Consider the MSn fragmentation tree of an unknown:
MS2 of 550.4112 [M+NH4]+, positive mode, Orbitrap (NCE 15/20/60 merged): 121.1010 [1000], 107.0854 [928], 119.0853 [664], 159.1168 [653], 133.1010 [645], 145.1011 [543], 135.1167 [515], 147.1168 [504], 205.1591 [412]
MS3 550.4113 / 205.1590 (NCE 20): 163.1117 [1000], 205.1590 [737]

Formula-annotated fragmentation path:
C32H56NO6+, minus C18H35NO5 gives C14H21O+
formula	C32H52O6
name	alisol A 24-acetate
smiles	CC(=O)OC(C(O)CC(C)C1=C2CC(O)C3C4(C)CCC(=O)C(C)(C)C4CCC3(C)C2(C)CC1)C(C)(C)O
main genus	Alisma
